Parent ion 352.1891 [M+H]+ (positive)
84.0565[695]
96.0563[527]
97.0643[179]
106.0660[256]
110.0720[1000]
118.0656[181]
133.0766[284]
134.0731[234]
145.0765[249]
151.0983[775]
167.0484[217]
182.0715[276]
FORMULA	C18H21N7O
FRAGMENTS	182.0715 C11H8N3+; 151.0983 C7H11N4+; 110.0720 C5H8N3+; 96.0563 C4H6N3+; 84.0565 C3H6N3+
SMILES	Cc1nnc2n1CC(C(=O)Nc1cn(C)nc1-c1ccccc1)N(C)C2
INSTRUMENT	Bruker timsTOF Pro 2
COLLISION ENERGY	60 eV
CCS	180.9
